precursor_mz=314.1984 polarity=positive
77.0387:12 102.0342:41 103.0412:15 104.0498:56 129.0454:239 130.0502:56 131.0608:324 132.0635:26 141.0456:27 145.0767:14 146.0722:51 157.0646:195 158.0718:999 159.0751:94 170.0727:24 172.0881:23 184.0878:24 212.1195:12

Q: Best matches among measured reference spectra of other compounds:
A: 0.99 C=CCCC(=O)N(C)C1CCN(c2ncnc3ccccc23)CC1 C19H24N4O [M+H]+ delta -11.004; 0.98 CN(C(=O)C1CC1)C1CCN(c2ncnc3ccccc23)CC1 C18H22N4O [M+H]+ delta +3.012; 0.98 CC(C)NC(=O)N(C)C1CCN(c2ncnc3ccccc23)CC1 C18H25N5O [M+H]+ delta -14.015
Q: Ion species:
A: [M+H]+
Q: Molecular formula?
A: C17H23N5O
Q: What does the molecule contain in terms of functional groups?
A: urea, benzene ring, piperidine, pyrimidine
Q: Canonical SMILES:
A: C1CN(c2ncnc3ccccc23)CCC1N(C)C(=O)NCC
Q: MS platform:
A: Bruker timsTOF Pro 2
Q: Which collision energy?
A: 60 eV
Q: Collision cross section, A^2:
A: 176.1
